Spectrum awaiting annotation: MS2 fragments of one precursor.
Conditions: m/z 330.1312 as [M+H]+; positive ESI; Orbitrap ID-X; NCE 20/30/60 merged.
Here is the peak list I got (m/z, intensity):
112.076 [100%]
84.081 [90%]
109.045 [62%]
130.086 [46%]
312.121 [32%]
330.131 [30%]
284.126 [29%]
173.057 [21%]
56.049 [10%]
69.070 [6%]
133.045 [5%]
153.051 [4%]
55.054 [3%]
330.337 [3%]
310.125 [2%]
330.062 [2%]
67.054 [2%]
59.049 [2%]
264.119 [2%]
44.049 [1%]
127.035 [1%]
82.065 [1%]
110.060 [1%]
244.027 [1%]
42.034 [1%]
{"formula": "C16H18F3NO3", "smiles": "O=C(O)C1CCCN(C(=O)CC(c2ccccc2)C(F)(F)F)C1"}
